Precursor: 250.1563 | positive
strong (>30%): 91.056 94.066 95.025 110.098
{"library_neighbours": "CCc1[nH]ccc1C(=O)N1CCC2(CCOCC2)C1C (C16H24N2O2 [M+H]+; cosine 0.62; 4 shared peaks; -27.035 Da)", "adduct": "[M+H-H2O]+", "candidate_formulas": "C13H21N3O3 (+4.9 ppm), C8H19F2N7O (-8.7 ppm), C7H22N7O2P (+8.7 ppm); 11 CHNOPSFCl formulas within 10 ppm", "formula": "C13H21N3O3", "groups": "amide; alcohol; pyrazole", "smiles": "CCOC1CC(O)(CNC(=O)c2cn[nH]c2)C1(C)C", "instrument": "Bruker timsTOF Pro 2", "collision_energy": "60 eV", "ccs": "157.3"}
